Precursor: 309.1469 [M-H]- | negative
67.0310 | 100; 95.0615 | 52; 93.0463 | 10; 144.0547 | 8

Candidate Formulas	C16H18N6O (-0.1 ppm), C13H24F2N2O2S (+4.9 ppm), C15H23ClN4O (-6.0 ppm), C10H20F2N6O3 (-7.5 ppm); 31 CHNOPSFCl formulas within 10 ppm
Formula	C16H18N6O
Groups	amide; pyridine; pyrazole
Smiles	C(=O)(NC(C)c1c(C)n[nH]c1C)c1ccc(-n2cccn2)nc1
Instrument	Bruker timsTOF Pro 2
Collision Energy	60 eV
Ccs	191.3
